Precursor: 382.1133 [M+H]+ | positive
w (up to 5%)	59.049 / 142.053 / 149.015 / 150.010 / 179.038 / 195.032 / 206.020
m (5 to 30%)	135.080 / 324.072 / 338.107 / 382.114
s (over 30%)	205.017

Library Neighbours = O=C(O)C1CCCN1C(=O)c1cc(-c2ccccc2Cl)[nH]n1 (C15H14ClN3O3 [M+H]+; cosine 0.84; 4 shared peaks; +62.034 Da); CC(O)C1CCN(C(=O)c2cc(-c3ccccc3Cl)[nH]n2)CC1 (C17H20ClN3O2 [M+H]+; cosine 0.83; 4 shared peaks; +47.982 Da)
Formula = C19H17BClN3O3
Smiles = CC1(C)OB(O)c2cc(NC(=O)c3ccc(-n4cccn4)cc3Cl)ccc21
Instrument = Orbitrap ID-X
Collision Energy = NCE 20/30/60 merged
